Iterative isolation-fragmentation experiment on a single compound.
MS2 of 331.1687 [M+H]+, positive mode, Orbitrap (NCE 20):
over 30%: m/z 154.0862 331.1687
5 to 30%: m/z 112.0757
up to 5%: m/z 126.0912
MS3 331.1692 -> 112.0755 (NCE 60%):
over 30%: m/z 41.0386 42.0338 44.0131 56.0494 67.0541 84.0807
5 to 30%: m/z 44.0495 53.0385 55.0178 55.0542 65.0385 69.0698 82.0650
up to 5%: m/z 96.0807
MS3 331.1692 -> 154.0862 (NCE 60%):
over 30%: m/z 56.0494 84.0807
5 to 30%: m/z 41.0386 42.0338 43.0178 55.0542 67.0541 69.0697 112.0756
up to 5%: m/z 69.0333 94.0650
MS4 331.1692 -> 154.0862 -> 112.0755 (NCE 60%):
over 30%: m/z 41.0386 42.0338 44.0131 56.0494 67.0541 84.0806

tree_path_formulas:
C15H27N2O4S+ -(C9H17NO3S)-> C6H10NO+
C15H27N2O4S+ -(C7H15NO2S)-> C8H12NO2+ -(C2H2O)-> C6H10NO+
1. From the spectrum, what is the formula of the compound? C15H26N2O4S
2. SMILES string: CC(=O)N1CCCC(C(=O)N2CCC(C)(C)S(=O)(=O)CC2)C1
